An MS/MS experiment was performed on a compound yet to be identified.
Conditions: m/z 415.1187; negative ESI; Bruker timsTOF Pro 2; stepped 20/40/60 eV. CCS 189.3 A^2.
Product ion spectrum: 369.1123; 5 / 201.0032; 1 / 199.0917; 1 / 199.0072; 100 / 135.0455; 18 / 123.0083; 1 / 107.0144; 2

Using [M+HCOO]-, the arithmetic 415.1187 - 44.9982 gives 370.1205 Da for M.
120 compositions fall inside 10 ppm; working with C16H22N2O6S (+1.7 ppm; RDBE 7).
Assign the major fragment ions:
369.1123 C16H21N2O6S-, loss of formic acid from the adduct (CH2O2)
199.0072 C8H7O4S-, loss of C9H16N2O4
135.0455 C8H7O2-, loss of C9H16N2O6S
Matched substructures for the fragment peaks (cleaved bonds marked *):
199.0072 *S(=O)(=O)c1ccc2c(c1)OCCO2
135.0455 *c1ccc2c(c1)OCCO2
Pretty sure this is CC(C)NC(=O)CNC(=O)CCS(=O)(=O)c1ccc2c(c1)OCCO2 - formula checks out as C16H22N2O6S.
